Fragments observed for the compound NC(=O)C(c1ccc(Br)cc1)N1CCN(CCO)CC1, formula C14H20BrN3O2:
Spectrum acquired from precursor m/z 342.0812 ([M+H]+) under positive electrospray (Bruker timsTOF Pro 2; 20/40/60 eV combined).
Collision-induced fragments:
99.093 / 733 <C5H11N2+>, 133.053 / 711 <C8H7NO+>, 183.977 / 235 <C7H7BrN+>, 297.060 / 221 <C13H18BrN2O+>, 342.081 / 999 <C14H21BrN3O2+>
Collision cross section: 172.8
